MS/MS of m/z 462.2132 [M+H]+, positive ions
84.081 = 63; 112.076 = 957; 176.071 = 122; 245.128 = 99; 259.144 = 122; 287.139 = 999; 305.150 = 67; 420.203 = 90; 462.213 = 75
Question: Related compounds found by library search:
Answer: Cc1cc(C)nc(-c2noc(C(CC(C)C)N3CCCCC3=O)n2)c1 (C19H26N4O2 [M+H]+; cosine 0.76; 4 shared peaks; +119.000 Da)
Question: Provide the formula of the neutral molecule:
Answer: C25H27N5O4
Question: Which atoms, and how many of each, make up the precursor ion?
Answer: C25H28N5O4+
Question: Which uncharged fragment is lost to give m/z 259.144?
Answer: C10H9N3O2
Question: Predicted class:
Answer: Oxadiazoles
Question: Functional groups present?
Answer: amide; benzene ring; piperidine
Question: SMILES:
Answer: CC(=O)Nc1ccc(CC(=O)N2CCCC(c3nc(-c4ccc(NC(C)=O)cc4)no3)C2)cc1
Question: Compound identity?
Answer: N-[4-(5-{1-[2-(4-ACETAMIDOPHENYL)ACETYL]PIPERIDIN-3-YL}-1,2,4-OXADIAZOL-3-YL)PHENYL]ACETAMIDE
Question: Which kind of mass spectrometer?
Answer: Orbitrap ID-X
Question: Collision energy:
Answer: 20% (normalized)
